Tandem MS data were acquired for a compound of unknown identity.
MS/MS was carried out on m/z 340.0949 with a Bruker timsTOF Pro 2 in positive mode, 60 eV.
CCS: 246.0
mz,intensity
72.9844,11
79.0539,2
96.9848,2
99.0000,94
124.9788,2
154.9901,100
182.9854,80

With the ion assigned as [M+H]+, the free molecule has mass 340.0949 - 1.0073 = 339.0876.
Mass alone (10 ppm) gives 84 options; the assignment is C16H18ClNO5, error +0.8 ppm, RDBE 8.
Candidate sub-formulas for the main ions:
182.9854 C8H4ClO3+, loss of C8H15NO2
154.9901 C7H4ClO2+, loss of C9H15NO3
99.0000 C5H4Cl+, loss of C11H15NO5
Correct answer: O=C(O)CCC1CCCCN1C(=O)c1cc(Cl)c2c(c1)OCO2 with formula C16H18ClNO5
